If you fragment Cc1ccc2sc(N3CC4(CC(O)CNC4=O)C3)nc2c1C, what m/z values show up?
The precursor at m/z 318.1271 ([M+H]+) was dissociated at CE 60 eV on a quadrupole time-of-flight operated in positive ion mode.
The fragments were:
77.0392[4](C6H5+) 81.0346[4](C5H5O+) 82.0660[5](C5H8N+) 91.0549[7] 97.0112[7] 103.0548[5] 105.0703[4] 110.0605[4](C6H8NO+) 130.0658[10] 131.0733[6] 137.0427[10] 148.0222[24](C8H6NS+) 149.0297[19](C8H7NS+) 152.0538[4] 162.0379[18](C9H8NS+) 163.0332[4](C8H7N2S+) 163.0456[24](C9H9NS+) 164.0535[100](C9H10NS+) 179.0642[3](C9H11N2S+) 191.0644[68](C10H11N2S+)
Collision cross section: 175.3
